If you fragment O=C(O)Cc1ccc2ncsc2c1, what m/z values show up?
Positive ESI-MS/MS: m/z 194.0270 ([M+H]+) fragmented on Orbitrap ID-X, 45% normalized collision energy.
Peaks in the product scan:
```
  148.0214   46
  149.0292   100
  150.0370   5
  176.0166   10
  194.0270   35
```
